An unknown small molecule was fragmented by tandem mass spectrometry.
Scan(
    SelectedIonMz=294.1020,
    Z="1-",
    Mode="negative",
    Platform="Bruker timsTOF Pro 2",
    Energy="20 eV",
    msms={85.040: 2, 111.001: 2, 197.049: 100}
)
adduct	[M-H]-
formula	C14H18ClN3O2
smiles	N(CCNC(=O)NCC1CC1)C(=O)c1ccc(Cl)cc1
